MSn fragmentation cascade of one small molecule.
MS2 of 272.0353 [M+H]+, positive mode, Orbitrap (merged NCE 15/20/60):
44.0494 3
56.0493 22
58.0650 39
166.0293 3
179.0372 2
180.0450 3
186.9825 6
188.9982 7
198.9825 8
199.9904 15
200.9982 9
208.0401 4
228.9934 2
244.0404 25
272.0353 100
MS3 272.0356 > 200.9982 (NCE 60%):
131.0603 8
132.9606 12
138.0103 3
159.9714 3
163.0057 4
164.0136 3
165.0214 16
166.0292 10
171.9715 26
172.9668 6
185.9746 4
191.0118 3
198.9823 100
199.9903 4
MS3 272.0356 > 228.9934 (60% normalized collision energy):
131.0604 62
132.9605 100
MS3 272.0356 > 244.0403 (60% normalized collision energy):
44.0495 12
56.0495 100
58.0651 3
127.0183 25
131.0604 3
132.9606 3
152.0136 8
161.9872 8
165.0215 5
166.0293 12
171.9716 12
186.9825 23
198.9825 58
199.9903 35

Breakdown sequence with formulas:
C11H12Cl2N3O+ -(C3H5NO)-> C8H7Cl2N2+
C11H12Cl2N3O+ -(C2H5N)-> C9H7Cl2N2O+
C11H12Cl2N3O+ -(CO)-> C10H12Cl2N3+
1. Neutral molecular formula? C11H11Cl2N3O
2. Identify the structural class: Amino acids, peptides, and analogues
3. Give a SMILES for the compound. N1C(=O)C2CNCCN2c2cc(Cl)c(Cl)cc21
4. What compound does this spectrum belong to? (Rac)-WAY-161503
